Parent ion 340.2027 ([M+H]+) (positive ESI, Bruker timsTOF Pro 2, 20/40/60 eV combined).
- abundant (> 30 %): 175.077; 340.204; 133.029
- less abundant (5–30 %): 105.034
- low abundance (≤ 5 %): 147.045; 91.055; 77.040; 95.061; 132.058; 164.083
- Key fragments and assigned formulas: 175.077 C11H11O2+; 147.045 C9H7O2+; 133.029 C8H5O2+; 105.034 C7H5O+; 91.055 C7H7+
- Ion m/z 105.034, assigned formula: C7H5O+
- Formula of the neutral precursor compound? C20H25N3O2
- Please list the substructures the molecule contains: amide; benzene ring; piperidine; pyrazole
- Compound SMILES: Cc1n[nH]cc1C1CCN(C(=O)c2cccc3c2OCC3(C)C)CC1
- Name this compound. 1-(3,3-dimethyl-2,3-dihydro-1-benzofuran-7-carbonyl)-4-(3-methyl-1H-pyrazol-4-yl)piperidine
